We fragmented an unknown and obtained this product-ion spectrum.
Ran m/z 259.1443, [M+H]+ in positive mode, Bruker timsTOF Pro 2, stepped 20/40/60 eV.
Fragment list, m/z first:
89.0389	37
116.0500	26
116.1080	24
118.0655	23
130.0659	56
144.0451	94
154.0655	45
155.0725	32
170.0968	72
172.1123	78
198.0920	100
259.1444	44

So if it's [M+H]+, the molecule itself is 259.1443 - 1.0073 = 258.1370 Da.
Exam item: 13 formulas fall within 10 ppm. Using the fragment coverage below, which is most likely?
C6H20FN6O2P +0.3 ppm, 95%
C7H20ClFN6O -0.4 ppm, 37%
C15H18N2O2 +0.8 ppm, 100%
C10H19ClN6 +4.1 ppm, 33%
C8H15FN8O +6.7 ppm, 95%
We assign C15H18N2O2, which fits the MS/MS peaks best (+0.8 ppm; RDBE = 8).
Fragments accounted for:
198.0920 C13H12NO+, loss of C2H7NO
172.1123 C12H14N+, loss of C3H5NO2
170.0968 C12H12N+, loss of C3H7NO2
155.0725 C11H9N+, loss of C4H10NO2
154.0655 C11H8N+, loss of C4H11NO2
144.0451 C9H6NO+, loss of C6H13NO
130.0659 C9H8N+, loss of C6H11NO2
Which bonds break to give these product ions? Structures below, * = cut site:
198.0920 *C(=O)c1cc2ccccc2n1CC1CC1
172.1123 *c1cc2ccccc2n1CC1CC1
170.0968 *c1cc2ccccc2n1CC1CC1
144.0451 *C(=O)c1cc2ccccc2n1*
Hence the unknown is O=C(NCCO)c1cc2ccccc2n1CC1CC1, corresponding to C15H18N2O2.
